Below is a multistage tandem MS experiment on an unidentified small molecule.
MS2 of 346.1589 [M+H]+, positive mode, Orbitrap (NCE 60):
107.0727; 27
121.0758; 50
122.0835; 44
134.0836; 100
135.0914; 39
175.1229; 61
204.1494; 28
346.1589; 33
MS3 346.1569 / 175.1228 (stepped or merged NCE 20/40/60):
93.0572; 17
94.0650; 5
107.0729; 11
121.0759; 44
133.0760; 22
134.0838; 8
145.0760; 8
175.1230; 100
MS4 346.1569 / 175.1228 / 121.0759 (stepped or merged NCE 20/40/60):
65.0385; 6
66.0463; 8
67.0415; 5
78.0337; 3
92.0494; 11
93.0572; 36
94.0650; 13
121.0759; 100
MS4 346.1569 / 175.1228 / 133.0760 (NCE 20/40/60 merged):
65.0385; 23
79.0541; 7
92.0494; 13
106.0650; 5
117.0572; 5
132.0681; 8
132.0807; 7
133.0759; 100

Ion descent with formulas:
C18H24N3O2S+, minus C7H9NO2S gives C11H15N2+, minus C4H6 gives C7H9N2+
C18H24N3O2S+, minus C7H9NO2S gives C11H15N2+, minus C3H6 gives C8H9N2+
1. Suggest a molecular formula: C18H23N3O2S
2. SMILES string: Cc1cc(N2CCC(CNS(=O)(=O)c3ccccc3)CC2)ccn1
